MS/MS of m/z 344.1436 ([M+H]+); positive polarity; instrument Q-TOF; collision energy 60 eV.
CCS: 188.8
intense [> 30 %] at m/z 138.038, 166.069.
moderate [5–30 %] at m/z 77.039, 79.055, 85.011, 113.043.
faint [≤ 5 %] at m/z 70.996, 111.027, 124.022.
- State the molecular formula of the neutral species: C18H21N3O2S
- Compound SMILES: c1(C)ccc(NC(=O)C(=O)NC(C)c2nc3c(s2)CCCC3)cc1
- What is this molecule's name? N'-(4-methylphenyl)-N-[1-(4,5,6,7-tetrahydro-1,3-benzothiazol-2-yl)ethyl]ethanediamide
